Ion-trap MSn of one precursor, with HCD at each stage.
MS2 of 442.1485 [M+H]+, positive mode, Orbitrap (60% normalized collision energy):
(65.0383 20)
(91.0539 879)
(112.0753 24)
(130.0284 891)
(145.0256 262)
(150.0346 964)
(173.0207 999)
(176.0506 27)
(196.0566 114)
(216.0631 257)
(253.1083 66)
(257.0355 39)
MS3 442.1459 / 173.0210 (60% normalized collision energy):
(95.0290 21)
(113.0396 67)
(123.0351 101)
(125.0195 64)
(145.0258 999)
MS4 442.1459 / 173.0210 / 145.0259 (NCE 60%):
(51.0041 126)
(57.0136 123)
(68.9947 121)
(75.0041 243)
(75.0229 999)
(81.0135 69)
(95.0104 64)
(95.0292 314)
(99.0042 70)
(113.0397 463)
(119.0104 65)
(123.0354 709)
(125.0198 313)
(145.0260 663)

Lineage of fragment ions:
C22H19F3N5O2+, minus C14H15N5O gives C8H4F3O+, minus CO gives C7H4F3+
Formula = C22H18F3N5O2
Smiles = O=C(NCCn1ncc2c(=O)n(Cc3ccccc3)cnc21)c1ccccc1C(F)(F)F
